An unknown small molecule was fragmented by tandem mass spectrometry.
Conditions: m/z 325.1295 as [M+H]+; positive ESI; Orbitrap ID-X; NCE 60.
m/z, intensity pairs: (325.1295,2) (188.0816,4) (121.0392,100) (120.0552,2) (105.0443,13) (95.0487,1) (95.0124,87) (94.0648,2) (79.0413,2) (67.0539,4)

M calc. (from [M+H]+): 325.1295 - 1.0073 = 324.1222 Da
Got 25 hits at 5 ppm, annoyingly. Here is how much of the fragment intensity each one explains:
C17H16N4O3 -0.1 ppm, 100%
C12H17ClN8O +2.6 ppm, 100%
C11H17N8O2P +3.1 ppm, 100%
C14H17FN4O4 -3.6 ppm, 100%
Tie-break: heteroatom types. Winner C17H16N4O3 (-0.1 ppm, RDBE 12); runner-up C12H17ClN8O needs more element kinds.
Given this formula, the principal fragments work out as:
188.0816 C10H10N3O+, loss of C7H7NO2
121.0392 C6H5N2O+, loss of C11H12N2O2
105.0443 C6H5N2+, loss of C11H12N2O3
95.0124 C5H3O2+, loss of C12H14N4O
67.0539 C5H7+, loss of C12H10N4O3
Q: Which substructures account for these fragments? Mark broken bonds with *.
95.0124 *C(=O)c1ccco1
Our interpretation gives 4-{5-[1-(furan-2-carbonyl)piperidin-3-yl]-1,2,4-oxadiazol-3-yl}pyridine (C17H16N4O3): c1ccc(C(=O)N2CCCC(c3nc(-c4ccncc4)no3)C2)o1
